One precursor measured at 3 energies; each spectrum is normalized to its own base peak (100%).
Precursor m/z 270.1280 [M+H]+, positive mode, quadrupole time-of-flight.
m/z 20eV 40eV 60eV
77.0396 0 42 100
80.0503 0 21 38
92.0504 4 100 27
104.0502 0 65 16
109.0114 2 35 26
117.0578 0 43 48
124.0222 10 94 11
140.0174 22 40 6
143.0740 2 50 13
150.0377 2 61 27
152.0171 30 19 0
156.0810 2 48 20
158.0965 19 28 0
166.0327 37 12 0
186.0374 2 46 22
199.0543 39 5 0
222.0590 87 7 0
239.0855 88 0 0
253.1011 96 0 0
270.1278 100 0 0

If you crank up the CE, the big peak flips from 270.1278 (C12H20N3O2S+) to 77.0396 (C6H5+).
{"fragments": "253.1011 C12H17N2O2S+, 239.0855 C11H15N2O2S+, 222.0590 C11H12NO2S+, 199.0543 C8H11N2O2S+, 186.0374 C11H8NS+, 166.0327 C8H8NOS+, 158.0965 C11H12N+, 156.0810 C11H10N+", "formula": "C12H19N3O2S", "smiles": "CNS(=O)(=O)c1ccccc1N1CCC(N)CC1"}
